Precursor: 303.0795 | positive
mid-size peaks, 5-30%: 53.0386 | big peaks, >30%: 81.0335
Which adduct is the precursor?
[M+H]+
Give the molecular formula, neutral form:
C15H14N2O3S
List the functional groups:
amide; methoxy; benzene ring; furan; thiazole
Annotation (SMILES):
COc1ccc2sc(N(Cc3ccco3)C(C)=O)nc2c1
MS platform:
Orbitrap ID-X
CE:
NCE 60%
